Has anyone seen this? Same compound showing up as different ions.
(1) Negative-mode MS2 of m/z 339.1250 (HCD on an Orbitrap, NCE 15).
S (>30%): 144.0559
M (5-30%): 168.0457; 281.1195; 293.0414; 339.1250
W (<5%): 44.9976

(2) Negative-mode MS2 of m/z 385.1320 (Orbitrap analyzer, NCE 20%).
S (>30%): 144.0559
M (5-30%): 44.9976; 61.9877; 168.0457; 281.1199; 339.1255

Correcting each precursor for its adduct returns 340.1323 from 339.1250 as [M-H]-; 340.1338 from 385.1320 as [M+HCOO]-.
Question: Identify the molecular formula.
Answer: C18H17FN4O2
Question: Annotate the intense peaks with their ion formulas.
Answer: from the [M+HCOO]- precursor, 339.1255 C18H16FN4O2-
Question: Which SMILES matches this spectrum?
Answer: O=C(COc1ccc(F)cc1)NCCn1cc(-c2ccncc2)cn1
Question: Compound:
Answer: 2-(4-fluorophenoxy)-N-{2-[4-(pyridin-4-yl)-1H-pyrazol-1-yl]ethyl}acetamide
